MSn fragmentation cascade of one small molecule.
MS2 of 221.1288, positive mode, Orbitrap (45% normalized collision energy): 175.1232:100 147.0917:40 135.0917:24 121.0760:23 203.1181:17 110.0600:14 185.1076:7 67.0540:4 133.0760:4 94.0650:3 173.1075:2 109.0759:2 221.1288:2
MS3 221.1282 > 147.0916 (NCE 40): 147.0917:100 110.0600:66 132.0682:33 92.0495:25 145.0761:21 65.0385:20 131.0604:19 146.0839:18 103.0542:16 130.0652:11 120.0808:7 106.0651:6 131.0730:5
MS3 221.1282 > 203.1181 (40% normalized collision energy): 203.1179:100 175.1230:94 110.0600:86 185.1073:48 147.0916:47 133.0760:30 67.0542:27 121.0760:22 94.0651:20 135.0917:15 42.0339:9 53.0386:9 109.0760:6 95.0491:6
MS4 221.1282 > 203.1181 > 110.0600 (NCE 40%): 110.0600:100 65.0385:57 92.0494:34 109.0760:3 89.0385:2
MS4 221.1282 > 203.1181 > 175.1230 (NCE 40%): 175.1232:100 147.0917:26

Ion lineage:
C12H17N2O2+ -(C3H6O2)-> C9H11N2+
C12H17N2O2+ -(H2O)-> C12H15N2O+ -(C6H7N)-> C6H8NO+
C12H17N2O2+ -(H2O)-> C12H15N2O+ -(CO)-> C11H15N2+
1. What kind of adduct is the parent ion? [M+H]+
2. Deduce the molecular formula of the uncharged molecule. C12H16N2O2
3. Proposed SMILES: Cc1ccc(N2CCCC(C(=O)O)C2)nc1
4. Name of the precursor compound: 1-(5-METHYLPYRIDIN-2-YL)PIPERIDINE-3-CARBOXYLIC ACID
